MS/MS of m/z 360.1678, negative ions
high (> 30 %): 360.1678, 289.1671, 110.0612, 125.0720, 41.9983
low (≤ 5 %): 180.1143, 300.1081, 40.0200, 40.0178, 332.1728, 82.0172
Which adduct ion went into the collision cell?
[M-H]-
Mass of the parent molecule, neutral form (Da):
361.1750
Candidate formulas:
C17H23N5O4 (+0.2 ppm), C9H25ClFN9O3 (-0.6 ppm), C10H20F5N9 (-3.1 ppm), C14H29F2NO5S (+4.5 ppm); 28 CHNOPSFCl formulas within 5 ppm
So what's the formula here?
C17H23N5O4
Fragmentation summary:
180.1143 C9H14N3O-; 125.0720 C6H9N2O-; 110.0612 C6H8NO-; 41.9983 CNO-
Motif-indicating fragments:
41.9983 = cyanate
What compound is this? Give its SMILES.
CC(C)c1cc(NC(=O)C(=O)Nc2cc(C3CCCOC3)nn2C)no1
Instrument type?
Orbitrap ID-X
CE:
NCE 20%
